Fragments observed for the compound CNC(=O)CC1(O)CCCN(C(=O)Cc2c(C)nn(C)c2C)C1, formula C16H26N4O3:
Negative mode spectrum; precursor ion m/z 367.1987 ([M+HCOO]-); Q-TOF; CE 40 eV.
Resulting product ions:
major, 30-100%: 248.1414. moderate, 5-30%: 98.0616,149.0715,233.1177. minor, 0-5%: 72.0459,84.0463.
CCS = 185.8
